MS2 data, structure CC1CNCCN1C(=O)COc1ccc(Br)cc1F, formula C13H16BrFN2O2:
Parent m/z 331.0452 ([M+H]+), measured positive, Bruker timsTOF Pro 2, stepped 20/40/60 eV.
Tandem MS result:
dominant (30-100%)	331.046 [C13H17BrFN2O2+]
intermediate (5-30%)	85.052 [C4H7NO+], 202.951 [C7H5BrFO+], 273.988 [C10H10BrFNO2+], 288.004 [C11H12BrFNO2+]
minor (0-5%)	96.038 [C6H5F+], 101.108 [C5H13N2+], 126.038
Collision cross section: 168.9
